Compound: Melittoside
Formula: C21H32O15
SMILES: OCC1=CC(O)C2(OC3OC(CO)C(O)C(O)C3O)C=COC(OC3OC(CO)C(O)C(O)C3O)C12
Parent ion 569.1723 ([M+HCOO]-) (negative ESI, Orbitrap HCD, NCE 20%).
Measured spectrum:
59.0134; 4.9% <C2H3O2->
71.0134; 6.1% <C3H3O2->
89.0240; 32.3% <C3H5O3->
101.0240; 7.8% <C4H5O3->
113.0241; 7.5% <C5H5O3->
119.0347; 17.6% <C4H7O4->
131.0347; 3.6% <C5H7O4->
143.0347; 7.1% <C6H7O4->
149.0453; 3.0% <C5H9O5->
161.0454; 14.7% <C6H9O5->
179.0559; 100.0% <C6H11O6->
181.0505; 14.5% <C9H9O4->
343.1034; 4.4% <C15H19O9->
361.1141; 2.6% <C15H21O10->
523.1692; 3.9%
